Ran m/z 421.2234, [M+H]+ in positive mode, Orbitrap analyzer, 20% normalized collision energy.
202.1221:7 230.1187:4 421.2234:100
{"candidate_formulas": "C24H28N4O3 (0.0 ppm), C23H36Cl2F2 (-0.2 ppm), C17H34ClN6O2P (-1.9 ppm), C17H25FN10O2 (+3.6 ppm), C22H33N2O4P (-4.0 ppm); 52 CHNOPSFCl formulas within 5 ppm", "formula": "C24H28N4O3", "smiles": "COCCn1c(NC(=O)C2(C)CCCN(C(=O)c3ccccc3)C2)nc2ccccc21"}
